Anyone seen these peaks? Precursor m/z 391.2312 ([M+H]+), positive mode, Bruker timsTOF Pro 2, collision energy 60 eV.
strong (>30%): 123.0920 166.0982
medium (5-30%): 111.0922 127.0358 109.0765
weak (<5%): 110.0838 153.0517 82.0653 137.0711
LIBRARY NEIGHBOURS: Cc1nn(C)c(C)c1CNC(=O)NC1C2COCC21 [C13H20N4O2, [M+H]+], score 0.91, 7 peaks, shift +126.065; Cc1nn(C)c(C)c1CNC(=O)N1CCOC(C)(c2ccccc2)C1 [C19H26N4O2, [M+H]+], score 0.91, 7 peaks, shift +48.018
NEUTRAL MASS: 390.2231
CANDIDATE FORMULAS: C23H32ClFN2 (+0.3 ppm), C21H28F2N4O (+2.1 ppm), C17H33F3O6 (+2.6 ppm), C15H30F4N4O3 (-3.8 ppm), C17H34ClF3N2O2 (-5.6 ppm); 53 CHNOPSFCl formulas within 10 ppm
FORMULA: C21H28F2N4O
RDBE: 9
GROUPS: urea; benzene ring; piperidine; pyrazole; aryl fluoride
SMILES: Cc1nn(C)c(C)c1CNC(=O)N1CCC(CCc2ccc(F)cc2F)CC1
NAME: 4-[2-(2,4-difluorophenyl)ethyl]-N-[(1,3,5-trimethyl-1H-pyrazol-4-yl)methyl]piperidine-1-carboxamide
